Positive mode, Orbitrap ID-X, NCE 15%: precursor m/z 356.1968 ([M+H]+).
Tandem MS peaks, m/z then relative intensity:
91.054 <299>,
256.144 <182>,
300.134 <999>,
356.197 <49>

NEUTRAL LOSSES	C4H8 (butene) to 300.134
FORMULA	C20H25N3O3
SMILES	CC(C)(C)n1nc(C2CCC(=O)C2)cc1NC(=O)OCc1ccccc1
